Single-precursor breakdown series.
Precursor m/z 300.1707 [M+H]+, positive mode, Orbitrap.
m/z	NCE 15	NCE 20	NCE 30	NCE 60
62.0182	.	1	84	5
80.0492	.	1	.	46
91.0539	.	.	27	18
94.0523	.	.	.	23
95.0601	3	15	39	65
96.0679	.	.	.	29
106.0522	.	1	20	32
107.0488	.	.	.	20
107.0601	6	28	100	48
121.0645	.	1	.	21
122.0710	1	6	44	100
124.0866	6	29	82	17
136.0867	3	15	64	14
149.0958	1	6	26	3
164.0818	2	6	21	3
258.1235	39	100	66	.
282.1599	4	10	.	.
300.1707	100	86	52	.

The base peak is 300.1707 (C17H22N3O2+) when the collision energy is low and 122.0710 (C6H8N3+) when it is high.
1. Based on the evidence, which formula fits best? C17H21N3O2
2. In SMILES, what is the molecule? CC(C)c1ccccc1OCC(=O)N1CCc2[nH]ncc2C1
